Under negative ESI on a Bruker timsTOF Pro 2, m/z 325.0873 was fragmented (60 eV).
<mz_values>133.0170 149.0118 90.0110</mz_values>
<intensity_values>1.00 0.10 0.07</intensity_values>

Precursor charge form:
[M-H]-
If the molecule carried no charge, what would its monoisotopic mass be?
326.0936
Determine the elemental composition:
C14H18N2O5S
Structure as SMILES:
CCC1(C)CN(S(=O)(=O)c2ccc3[nH]c(=O)oc3c2)CCO1
